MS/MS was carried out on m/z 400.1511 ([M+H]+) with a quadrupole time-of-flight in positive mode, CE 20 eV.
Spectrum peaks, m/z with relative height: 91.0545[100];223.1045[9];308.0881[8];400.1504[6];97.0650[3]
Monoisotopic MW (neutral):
399.1428
Elemental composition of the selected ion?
C18H24F2N3O3S+
Fragment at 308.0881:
C11H16F2N3O3S+
Which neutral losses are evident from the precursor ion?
C7H8 (toluene) to 308.0881
Identify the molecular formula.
C18H23F2N3O3S
How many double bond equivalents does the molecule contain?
8
Structure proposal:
O=S(=O)(c1cnn(CC(F)F)c1)N(Cc1ccccc1)CC1CCOCC1
